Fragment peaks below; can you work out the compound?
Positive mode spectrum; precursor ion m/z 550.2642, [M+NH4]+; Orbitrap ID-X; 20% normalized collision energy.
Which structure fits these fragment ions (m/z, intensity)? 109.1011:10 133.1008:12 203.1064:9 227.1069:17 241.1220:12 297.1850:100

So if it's [M+NH4]+, the molecule itself is 550.2642 - 18.0338 = 532.2304 Da.
The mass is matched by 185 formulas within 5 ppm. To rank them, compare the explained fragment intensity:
C22H29FN10O5 -0.5 ppm, 100%
C34H38Cl2O +0.8 ppm, 100%
C28H36O10 -0.9 ppm, 100%
C24H32F4N4O5 -1.0 ppm, 100%
C33H38ClO2P +1.1 ppm, 100%
Tied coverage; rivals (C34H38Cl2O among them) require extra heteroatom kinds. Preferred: C28H36O10, -0.9 ppm, RDBE 11.
Fragment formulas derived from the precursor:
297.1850 C20H25O2+, loss of C8H15NO8
241.1220 C16H17O2+, loss of C12H23NO8
227.1069 C15H15O2+, loss of C13H25NO8
133.1008 C10H13+, loss of C18H27NO10
109.1011 C8H13+, loss of C20H27NO10
Cleavage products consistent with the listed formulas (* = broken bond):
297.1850 *CC1(C)C(*)CCC2(C)C(C=CC3=CCOC3=O)C(=C)CCC12
241.1220 *CCC1(C)C(*)CCC(=C)C1C=CC1=CCOC1=O
227.1069 *CC1(C)C(*)CCC(=C)C1C=CC1=CCOC1=O
Assigned: Dehydroandrographolide succinate / C28H36O10 / C(CC(=O)OC1CCC2(C)C(C=CC3=CCOC3=O)C(=C)CCC2C1(C)COC(=O)CCC(=O)O)C(=O)O
What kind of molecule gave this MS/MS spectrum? Prenol lipids / Terpene lactones
